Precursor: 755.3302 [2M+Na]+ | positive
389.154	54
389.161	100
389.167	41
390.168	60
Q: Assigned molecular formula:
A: C20H22N4O3
Q: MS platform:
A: Bruker timsTOF Pro 2
Q: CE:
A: 20 eV
Q: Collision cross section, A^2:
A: 264.4
